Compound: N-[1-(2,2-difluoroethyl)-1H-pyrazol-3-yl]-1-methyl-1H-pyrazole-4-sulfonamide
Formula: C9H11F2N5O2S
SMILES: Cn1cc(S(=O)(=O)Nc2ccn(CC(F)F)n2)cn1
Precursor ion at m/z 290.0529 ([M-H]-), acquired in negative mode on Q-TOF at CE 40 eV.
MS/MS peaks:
145.0080:999[C4H5N2O2S-] 81.0461:590[C4H5N2-] 224.0255:144[C7H6N5O2S-] 225.0324:100[C7H7N5O2S-] 185.0135:67 161.0697:37 290.0503:28[C9H10F2N5O2S-]
